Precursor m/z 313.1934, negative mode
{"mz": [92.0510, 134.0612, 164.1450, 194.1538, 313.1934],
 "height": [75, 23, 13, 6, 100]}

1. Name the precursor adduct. [M-H]-
2. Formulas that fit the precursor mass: C16H27FN2O3 (+0.3 ppm), C18H31ClO2 (-1.9 ppm), C11H28ClFN6O (+3.1 ppm), C19H26N2O2 (+4.0 ppm); 19 CHNOPSFCl formulas within 10 ppm
3. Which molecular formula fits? C19H26N2O2
4. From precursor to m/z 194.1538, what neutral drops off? C7H5NO
5. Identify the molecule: 3-({4-oxaspiro[bicyclo[3.2.0]heptane-6,1'-cyclobutan]-7-yl}amino)-N-phenylbutanamide
6. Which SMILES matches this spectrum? c1cccc(NC(=O)CC(C)NC2C3CCOC3C23CCC3)c1
7. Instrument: Bruker timsTOF Pro 2
8. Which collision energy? stepped 20/40/60 eV
9. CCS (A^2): 178.6
